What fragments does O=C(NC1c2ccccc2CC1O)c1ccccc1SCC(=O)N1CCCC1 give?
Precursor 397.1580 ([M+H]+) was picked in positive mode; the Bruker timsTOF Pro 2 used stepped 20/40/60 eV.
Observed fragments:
Strong, 30-100% | 84.0811 [C5H10N+] / 206.0638 [C11H12NOS+] / 248.0740 [C13H14NO2S+] / 379.1477 [C22H23N2O2S+] / 397.1587 [C22H25N2O3S+]
Medium, 5-30% | 133.0656 [C9H9O+] / 137.0062 [C7H5OS+] / 151.0219 [C8H7OS+] / 152.0184 [C7H6NOS+] / 220.0793 [C12H14NOS+] / 247.0904 [C13H15N2OS+] / 265.1008 [C13H17N2O2S+]
